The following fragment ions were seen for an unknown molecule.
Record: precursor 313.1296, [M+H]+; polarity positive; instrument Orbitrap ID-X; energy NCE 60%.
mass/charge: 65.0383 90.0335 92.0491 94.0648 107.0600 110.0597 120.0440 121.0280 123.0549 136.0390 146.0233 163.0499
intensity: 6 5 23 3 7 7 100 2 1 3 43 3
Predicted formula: C16H16N4O3. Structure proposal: CC(=O)Nc1ccc(NC(=O)c2ccc(NC(N)=O)cc2)cc1.
